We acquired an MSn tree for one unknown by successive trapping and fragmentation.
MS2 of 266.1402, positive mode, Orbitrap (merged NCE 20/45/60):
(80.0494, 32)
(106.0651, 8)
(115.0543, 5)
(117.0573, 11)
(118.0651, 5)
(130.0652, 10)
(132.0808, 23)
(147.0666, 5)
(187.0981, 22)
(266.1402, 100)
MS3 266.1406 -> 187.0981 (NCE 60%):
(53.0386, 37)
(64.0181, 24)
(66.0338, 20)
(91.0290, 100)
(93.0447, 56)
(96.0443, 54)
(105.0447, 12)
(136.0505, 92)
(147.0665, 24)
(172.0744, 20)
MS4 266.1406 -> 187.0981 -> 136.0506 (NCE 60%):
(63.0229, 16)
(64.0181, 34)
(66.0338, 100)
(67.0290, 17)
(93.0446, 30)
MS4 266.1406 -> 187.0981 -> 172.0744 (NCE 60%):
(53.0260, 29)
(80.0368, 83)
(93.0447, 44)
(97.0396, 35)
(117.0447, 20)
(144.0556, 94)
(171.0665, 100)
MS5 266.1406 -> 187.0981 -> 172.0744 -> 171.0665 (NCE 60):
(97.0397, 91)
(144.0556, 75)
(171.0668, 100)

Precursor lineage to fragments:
C15H16N5+ -(C5H5N)-> C10H11N4+ -(CH3)-> C9H8N4+ -(H)-> C9H7N4+
Adduct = [M+H]+
Formula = C15H15N5
Smiles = Cc1cc(C#N)nc(N2CCCC2c2cccnc2)n1
